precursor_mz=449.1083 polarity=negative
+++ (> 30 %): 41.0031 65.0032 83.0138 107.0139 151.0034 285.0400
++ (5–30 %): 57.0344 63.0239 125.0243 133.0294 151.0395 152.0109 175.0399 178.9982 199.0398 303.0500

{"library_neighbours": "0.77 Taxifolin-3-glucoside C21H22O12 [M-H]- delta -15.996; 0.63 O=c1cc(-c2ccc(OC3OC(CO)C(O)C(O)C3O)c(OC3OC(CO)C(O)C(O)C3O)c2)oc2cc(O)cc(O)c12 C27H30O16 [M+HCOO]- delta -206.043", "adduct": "[M-H]-", "candidate_formulas": "C21H22O11 (-1.4 ppm), C16H31ClO8S2 (+1.5 ppm), C15H27Cl2F2N4O3P (-2.2 ppm), C24H20FN2O4P (+2.5 ppm), C17H30Cl2F2N2OS2 (+2.5 ppm); 167 CHNOPSFCl formulas within 5 ppm", "formula": "C21H22O11", "precursor_ion": "C21H21O11-", "rdbe": "11", "class": "Flavonoids / Flavonoid glycosides", "np_class": "Shikimates and Phenylpropanoids > Flavonoids > Dihydroflavonols", "smiles": "CC1OC(OC2C(=O)c3c(O)cc(O)cc3OC2c2ccc(O)c(O)c2)C(O)C(O)C1O", "reported_from": "Smilax glabra, Vitis vinifera, Hypericum perforatum and 19 more", "instrument": "Orbitrap ID-X, MSn scans merged into one pseudo-MS2", "collision_energy": "merged NCE 20/30/40/60"}
